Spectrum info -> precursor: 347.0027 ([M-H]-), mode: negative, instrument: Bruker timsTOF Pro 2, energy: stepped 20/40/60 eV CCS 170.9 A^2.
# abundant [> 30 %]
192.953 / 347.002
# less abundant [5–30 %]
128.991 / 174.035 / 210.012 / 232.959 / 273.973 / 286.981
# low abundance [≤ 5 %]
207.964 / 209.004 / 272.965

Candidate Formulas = C7H13Cl2F3N2O6 (-0.9 ppm), C11H10ClFN4O4S (+1.3 ppm), C9H14FO9PS (+5.6 ppm), C14H8F4O4S (+5.8 ppm); 142 CHNOPSFCl formulas within 10 ppm
Formula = C11H10ClFN4O4S
Rdbe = 8
Groups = ester, methoxy, sulfonamide, benzene ring, aryl fluoride, aryl chloride
Smiles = COC(=O)Cn1cnc(NS(=O)(=O)c2ccc(F)c(Cl)c2)n1
